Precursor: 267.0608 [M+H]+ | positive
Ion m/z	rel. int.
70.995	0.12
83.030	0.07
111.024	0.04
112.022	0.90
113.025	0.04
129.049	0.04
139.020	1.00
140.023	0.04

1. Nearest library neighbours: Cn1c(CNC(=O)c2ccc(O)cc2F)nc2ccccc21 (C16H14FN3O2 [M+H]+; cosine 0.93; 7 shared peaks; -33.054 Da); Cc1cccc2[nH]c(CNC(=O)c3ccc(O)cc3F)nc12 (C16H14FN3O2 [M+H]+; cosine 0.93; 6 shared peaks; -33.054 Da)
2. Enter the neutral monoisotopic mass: 266.0525
3. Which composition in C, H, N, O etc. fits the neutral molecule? C12H11FN2O2S
4. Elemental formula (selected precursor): C12H12FN2O2S+
5. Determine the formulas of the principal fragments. 139.020 C7H4FO2+, 112.022 C5H6NS+, 111.024 C6H4FO+, 83.030 C5H4F+
6. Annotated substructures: amide; phenol; benzene ring; thiazole; aryl fluoride
7. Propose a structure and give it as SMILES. Cc1nc(CNC(=O)c2c(O)cccc2F)cs1
8. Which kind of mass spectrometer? Bruker timsTOF Pro 2
9. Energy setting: 40 eV
